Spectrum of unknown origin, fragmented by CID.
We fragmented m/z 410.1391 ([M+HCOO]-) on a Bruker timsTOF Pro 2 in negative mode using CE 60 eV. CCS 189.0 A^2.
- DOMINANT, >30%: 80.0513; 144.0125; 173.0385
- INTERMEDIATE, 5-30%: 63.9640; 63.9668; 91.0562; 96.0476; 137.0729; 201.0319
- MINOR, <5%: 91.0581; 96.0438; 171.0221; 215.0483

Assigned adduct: [M+HCOO]-. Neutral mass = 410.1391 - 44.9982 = 365.1409 Da.
Only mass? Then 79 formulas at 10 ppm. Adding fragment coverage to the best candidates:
C17H23N3O4S -0.1 ppm, 97%
C10H23N9O2S2 -2.0 ppm, 97%
C12H24ClN7O2S +2.3 ppm, 97%
C18H19N7S -3.7 ppm, 97%
The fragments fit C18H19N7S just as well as C17H23N3O4S, but the true formula is C17H23N3O4S (-0.1 ppm, RDBE 8).
Going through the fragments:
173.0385 C6H9N2O2S-, loss of C12H15NO4
171.0221 C6H7N2O2S-, loss of C12H17NO4
144.0125 C5H6NO2S-, loss of C13H18N2O4
137.0729 C7H9N2O-, loss of C11H15NO5S
91.0562 C7H7-, loss of C11H17N3O6S
80.0513 C5H6N-, loss of C13H18N2O6S
63.9640 O2S-, loss of C18H24N3O4
Explained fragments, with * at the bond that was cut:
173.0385 *c1cc(S(=O)(=O)N(*)C)cn1C
171.0221 *c1cc(S(=O)(=O)N(*)C)cn1C
144.0125 *c1cc(S(*)(=O)=O)cn1C
137.0729 *c1cc(C(=O)NC)n(C)c1
Result: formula C17H23N3O4S, SMILES CNC(=O)c1cc(S(=O)(=O)N(C)CC(O)Cc2ccccc2)cn1C
